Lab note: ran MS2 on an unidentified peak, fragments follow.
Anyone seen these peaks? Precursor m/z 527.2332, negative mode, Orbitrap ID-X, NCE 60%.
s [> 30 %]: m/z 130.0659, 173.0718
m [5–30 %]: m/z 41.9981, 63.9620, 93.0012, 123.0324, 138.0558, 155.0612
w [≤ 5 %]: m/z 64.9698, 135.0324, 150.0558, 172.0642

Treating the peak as [M-H]- leaves a neutral of 527.2332 + 1.0073 = 528.2405 Da.
166 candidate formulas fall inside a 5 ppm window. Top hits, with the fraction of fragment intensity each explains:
C25H38F2N4O2S2 +0.1 ppm, 100%
C27H36N4O5S -0.3 ppm, 100%
C17H34F2N10O5S +0.4 ppm, 100%
Candidate C27H36N4O5S preferred (-0.3 ppm, RDBE 12); candidates such as C25H38F2N4O2S2 achieve the same coverage only with more heteroatom kinds.
Annotated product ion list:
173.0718 C10H9N2O-, loss of C17H26N2O4S
155.0612 C10H7N2-, loss of C17H28N2O5S
138.0558 C7H8NO2-, loss of C20H27N3O3S
135.0324 C7H5NO2-, loss of C20H30N3O3S
130.0659 C9H8N-, loss of C18H27N3O5S
123.0324 C6H5NO2-, loss of C21H30N3O3S
93.0012 C2H5O2S-, loss of C25H30N4O3
63.9620 O2S-, loss of C27H35N4O3
41.9981 CNO-, loss of C26H35N3O4S; cyanate
ID: COc1cc(C)[nH]c(=O)c1CNC(=O)c1c(C)n(C(C)C2CCN(S(=O)(=O)CC)CC2)c2ccccc12  FORMULA: C27H36N4O5S
Note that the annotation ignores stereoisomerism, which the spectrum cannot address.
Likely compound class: Organoheterocyclic compounds > Indoles and derivatives > Indolecarboxylic acids and derivatives
